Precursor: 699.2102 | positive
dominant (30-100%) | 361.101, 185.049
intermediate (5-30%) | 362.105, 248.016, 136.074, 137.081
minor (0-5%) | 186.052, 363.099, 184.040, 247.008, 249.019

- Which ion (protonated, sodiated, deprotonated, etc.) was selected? [2M+Na]+
- Which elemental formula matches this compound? C16H19FN2O3S
- Total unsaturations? 8
- Structure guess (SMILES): CCCNC(=O)C(C)S(=O)Cc1coc(-c2ccc(F)cc2)n1
- Assigned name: 2-{[2-(4-fluorophenyl)-1,3-oxazol-4-yl]methanesulfinyl}-N-propylpropanamide
- Instrument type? Bruker timsTOF Pro 2
- Collision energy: 40 eV
- CCS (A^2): 275.1
